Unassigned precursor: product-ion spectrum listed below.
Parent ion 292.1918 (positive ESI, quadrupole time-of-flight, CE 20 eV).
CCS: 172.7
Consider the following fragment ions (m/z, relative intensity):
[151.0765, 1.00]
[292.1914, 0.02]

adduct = [M+H]+
formula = C17H25NO3
smiles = COc1ccc(CN2CCOC3(CCCC3)C2)cc1OC
